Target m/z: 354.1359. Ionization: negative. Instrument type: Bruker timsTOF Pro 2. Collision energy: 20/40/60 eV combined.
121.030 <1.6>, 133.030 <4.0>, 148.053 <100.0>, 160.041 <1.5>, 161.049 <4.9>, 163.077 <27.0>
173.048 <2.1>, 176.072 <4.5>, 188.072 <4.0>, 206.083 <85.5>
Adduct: [M-H]-
Candidate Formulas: C21H25NS2 (+0.9 ppm), C15H22ClF4N3 (-1.9 ppm), C11H26N5O4PS (-3.2 ppm), C20H21NO5 (+3.4 ppm), C14H26ClNO7 (+9.6 ppm); 60 CHNOPSFCl formulas within 10 ppm
Formula: C20H21NO5
Smiles: COc1ccc2c(c1)CC(C(=O)NCC(C(=O)O)c1ccccc1)CO2
Name: 3-[(6-methoxy-3,4-dihydro-2H-1-benzopyran-3-yl)formamido]-2-phenylpropanoic acid
